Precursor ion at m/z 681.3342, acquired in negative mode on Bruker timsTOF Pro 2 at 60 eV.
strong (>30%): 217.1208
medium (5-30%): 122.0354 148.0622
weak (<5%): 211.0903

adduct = [2M-H]-
formula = C15H19N9O
groups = urea, piperazine, pyrazole, pyrimidine
smiles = Cn1ncc2c(N3CCN(C(=O)NCc4cc[nH]n4)CC3)ncnc21
